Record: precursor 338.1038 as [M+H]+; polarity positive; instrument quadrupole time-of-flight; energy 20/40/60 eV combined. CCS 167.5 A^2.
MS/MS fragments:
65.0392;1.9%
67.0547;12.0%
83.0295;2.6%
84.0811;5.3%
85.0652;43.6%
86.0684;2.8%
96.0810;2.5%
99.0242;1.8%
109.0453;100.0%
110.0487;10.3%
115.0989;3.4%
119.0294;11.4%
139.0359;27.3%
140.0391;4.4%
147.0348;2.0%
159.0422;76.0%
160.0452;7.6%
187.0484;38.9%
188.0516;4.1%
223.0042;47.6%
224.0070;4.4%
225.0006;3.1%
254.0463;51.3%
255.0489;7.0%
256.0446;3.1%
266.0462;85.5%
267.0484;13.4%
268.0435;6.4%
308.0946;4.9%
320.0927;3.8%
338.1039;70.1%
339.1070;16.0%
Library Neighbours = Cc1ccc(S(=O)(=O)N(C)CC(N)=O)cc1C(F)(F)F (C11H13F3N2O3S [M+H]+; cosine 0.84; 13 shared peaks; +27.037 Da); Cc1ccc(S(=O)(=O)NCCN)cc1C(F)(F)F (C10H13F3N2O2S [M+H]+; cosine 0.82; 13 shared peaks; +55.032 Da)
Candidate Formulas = C14H16ClF4N3 (-1.1 ppm), C14H18F3NO3S (+1.7 ppm), C10H17FN5O5P (+4.1 ppm), C11H19N3O7S (+6.4 ppm), C8H21ClFN5O4S (-6.4 ppm); 78 CHNOPSFCl formulas within 10 ppm
Formula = C14H18F3NO3S
Fragments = 266.0462 C10H11F3NO2S+, 254.0463 C9H11F3NO2S+, 223.0042 C8H6F3O2S+, 159.0422 C8H6F3+, 139.0359 C8H5F2+, 119.0294 C8H4F+, 85.0652 C5H9O+, 67.0547 C5H7+
Smiles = CN(CC1CCOC1)S(=O)(=O)c1ccc(CC(F)(F)F)cc1
Name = N-methyl-N-[(oxolan-3-yl)methyl]-4-(2,2,2-trifluoroethyl)benzene-1-sulfonamide
